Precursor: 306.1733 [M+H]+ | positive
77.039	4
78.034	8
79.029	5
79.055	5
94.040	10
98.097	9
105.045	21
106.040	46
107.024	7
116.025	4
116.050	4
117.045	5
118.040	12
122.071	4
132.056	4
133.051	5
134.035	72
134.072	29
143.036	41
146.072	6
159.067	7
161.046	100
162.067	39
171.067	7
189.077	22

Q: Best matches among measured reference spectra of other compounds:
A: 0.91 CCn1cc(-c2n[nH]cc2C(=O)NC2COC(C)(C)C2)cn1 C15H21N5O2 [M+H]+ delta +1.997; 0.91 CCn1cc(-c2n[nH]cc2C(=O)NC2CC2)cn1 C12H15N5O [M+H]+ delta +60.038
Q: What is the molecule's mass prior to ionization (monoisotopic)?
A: 305.1652
Q: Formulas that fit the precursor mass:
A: C12H21F2N5O2 (-1.0 ppm), C13H25FN3O2P (-2.7 ppm), C15H20FN5O (+2.7 ppm); 16 CHNOPSFCl formulas within 10 ppm
Q: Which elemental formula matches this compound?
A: C15H20FN5O
Q: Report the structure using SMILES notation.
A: CCn1cc(-c2n[nH]cc2C(=O)N2CCCCC(F)C2)cn1
Q: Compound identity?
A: 1'-ethyl-4-(3-fluoroazepane-1-carbonyl)-1H,1'H-3,4'-bipyrazole
Q: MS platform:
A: Bruker timsTOF Pro 2
Q: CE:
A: 60 eV
Q: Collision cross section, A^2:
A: 173.6
